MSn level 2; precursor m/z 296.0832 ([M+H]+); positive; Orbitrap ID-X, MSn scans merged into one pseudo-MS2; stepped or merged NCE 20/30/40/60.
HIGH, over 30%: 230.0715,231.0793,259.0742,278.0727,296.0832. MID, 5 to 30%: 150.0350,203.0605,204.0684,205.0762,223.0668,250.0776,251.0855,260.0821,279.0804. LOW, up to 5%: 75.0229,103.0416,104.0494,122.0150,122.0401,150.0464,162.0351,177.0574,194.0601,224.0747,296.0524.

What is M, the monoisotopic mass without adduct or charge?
295.0757
Which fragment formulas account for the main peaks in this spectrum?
279.0804 C16H10FN3O+, 278.0727 C16H9FN3O+, 259.0742 C16H9N3O+, 231.0793 C15H9N3+, 230.0715 C15H8N3+
Formula:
C16H10FN3O2
Double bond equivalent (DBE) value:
13
Molecular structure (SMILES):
O=Nc1c(-c2c(O)[nH]c3ccc(F)cc23)[nH]c2ccccc12
Compound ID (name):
5'-fluoroindirubinoxime
